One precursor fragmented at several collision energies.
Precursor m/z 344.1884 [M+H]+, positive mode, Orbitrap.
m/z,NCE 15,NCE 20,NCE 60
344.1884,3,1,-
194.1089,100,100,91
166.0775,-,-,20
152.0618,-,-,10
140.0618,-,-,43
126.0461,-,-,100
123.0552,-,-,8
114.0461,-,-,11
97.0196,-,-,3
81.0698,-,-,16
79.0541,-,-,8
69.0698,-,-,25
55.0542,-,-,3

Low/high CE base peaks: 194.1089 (C10H13FN3+) / 126.0461 (C5H5FN3+).
Q: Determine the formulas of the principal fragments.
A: 194.1089 C10H13FN3+; 166.0775 C8H9FN3+; 140.0618 C6H7FN3+; 126.0461 C5H5FN3+; 114.0461 C4H5FN3+; 81.0698 C6H9+; 69.0698 C5H9+
Q: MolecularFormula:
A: C18H22FN5O
Q: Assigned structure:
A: c1ncc(F)c(N2CCC(COc3cc(C4CCC4)ncn3)CC2)n1
